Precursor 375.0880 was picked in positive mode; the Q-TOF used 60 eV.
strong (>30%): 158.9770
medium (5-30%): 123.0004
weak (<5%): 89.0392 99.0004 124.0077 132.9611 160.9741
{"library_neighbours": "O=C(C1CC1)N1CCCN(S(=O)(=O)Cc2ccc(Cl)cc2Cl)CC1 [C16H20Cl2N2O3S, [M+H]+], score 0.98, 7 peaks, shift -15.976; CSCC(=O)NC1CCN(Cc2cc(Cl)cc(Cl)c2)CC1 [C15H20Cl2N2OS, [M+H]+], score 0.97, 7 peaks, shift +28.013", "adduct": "[M+H]+", "formula": "C16H20Cl2N2O4", "groups": "carboxylic acid; amide; tertiary amine; benzene ring; morpholine; aryl chloride", "smiles": "CC(=O)N(CC(=O)O)CC1CN(Cc2ccc(Cl)cc2Cl)CCO1"}
